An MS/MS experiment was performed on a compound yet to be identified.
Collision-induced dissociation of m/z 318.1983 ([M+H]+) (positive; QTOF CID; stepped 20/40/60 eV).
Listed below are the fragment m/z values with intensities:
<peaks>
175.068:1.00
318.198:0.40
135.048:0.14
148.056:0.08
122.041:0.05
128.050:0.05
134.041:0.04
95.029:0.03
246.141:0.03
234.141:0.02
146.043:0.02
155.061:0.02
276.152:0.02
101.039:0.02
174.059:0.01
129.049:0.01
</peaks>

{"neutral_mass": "317.1903", "precursor_ion": "C18H25FN3O+", "fragments": "175.068 C10H8FN2+; 95.029 C6H4F+", "formula": "C18H24FN3O", "rdbe": "8", "groups": "tertiary amine; benzene ring; pyrazole; aryl fluoride", "smiles": "CC(C)N(Cc1ccn(-c2ccccc2F)n1)C1CCOCC1"}
